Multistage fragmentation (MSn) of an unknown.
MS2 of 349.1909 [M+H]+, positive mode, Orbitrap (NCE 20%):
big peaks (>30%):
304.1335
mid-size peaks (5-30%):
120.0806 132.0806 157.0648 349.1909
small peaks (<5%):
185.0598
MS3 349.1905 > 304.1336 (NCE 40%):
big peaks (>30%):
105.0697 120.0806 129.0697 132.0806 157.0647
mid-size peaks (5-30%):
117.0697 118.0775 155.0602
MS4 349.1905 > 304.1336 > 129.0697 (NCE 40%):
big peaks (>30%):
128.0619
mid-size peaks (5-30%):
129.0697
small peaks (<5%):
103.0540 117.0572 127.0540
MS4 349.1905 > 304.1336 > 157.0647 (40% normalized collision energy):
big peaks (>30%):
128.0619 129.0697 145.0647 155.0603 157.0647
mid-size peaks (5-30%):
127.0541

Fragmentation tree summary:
C22H25N2O2+ -(C2H7N)-> C20H18NO2+ -(C10H9NO2)-> C10H9+
C22H25N2O2+ -(C2H7N)-> C20H18NO2+ -(C9H9NO)-> C11H9O+
{"formula": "C22H24N2O2", "smiles": "CN(C)C(CNC(=O)COc1ccc2ccccc2c1)c1ccccc1"}
